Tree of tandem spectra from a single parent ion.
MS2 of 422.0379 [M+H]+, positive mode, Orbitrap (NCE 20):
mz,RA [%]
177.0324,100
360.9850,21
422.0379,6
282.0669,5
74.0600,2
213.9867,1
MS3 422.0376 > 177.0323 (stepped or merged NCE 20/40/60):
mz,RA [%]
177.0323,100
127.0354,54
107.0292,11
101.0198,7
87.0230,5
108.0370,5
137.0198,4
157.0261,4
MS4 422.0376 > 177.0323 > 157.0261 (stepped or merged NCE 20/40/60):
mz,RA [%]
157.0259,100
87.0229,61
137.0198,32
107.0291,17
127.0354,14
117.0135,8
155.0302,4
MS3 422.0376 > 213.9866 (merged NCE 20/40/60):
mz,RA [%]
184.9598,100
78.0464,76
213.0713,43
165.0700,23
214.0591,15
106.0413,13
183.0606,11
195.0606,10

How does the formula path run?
C17H17BrF4NO2+ -(C9H12BrNO2)-> C8H5F4+ -(FH)-> C8H4F3+
C17H17BrF4NO2+ -(C9H8F4O)-> C8H9BrNO+
1. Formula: C17H16BrF4NO2
2. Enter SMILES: OCCNCc1cc(Br)ccc1OCc1ccc(F)c(C(F)(F)F)c1
3. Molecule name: USP25/28 inhibitor AZ1
